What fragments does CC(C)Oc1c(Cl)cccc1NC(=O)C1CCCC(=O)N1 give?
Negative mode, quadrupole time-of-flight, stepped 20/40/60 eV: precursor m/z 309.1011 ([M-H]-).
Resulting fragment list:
mass: [140.998, 142.007, 151.990, 167.986, 266.047, 267.054, 309.101]
y: [4, 39, 3, 100, 3, 55, 51]
label: [null, "C6H5ClNO-", "C7H3ClNO-", "C7H3ClNO2-", "C12H11ClN2O3-", "C12H12ClN2O3-", "C15H18ClN2O3-"]
Ion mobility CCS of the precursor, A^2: 171.7
